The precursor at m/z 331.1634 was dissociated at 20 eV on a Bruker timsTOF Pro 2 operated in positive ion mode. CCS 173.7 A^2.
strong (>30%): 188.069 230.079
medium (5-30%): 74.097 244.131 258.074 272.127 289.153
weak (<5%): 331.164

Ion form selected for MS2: [M+H]+. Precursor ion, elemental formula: C16H22F3N2O2+. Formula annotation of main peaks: 272.127 C14H17F3NO+; 230.079 C11H11F3NO+; 188.069 C9H9F3N+. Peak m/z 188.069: C9H9F3N+. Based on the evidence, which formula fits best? C16H21F3N2O2. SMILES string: CC(=O)NC(C)(C(=O)NCC(C)C)c1cccc(C(F)(F)F)c1.
